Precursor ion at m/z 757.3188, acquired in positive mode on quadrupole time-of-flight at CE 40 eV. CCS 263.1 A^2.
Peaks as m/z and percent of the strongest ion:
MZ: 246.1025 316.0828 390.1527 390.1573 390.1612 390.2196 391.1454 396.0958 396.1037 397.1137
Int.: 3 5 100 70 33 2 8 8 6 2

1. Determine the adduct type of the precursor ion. [2M+Na]+
2. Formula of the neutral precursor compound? C19H21N5O3
3. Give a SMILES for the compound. Cn1c(=O)c2c(ncn2CCC(=O)NC2CCc3ccccc32)n(C)c1=O
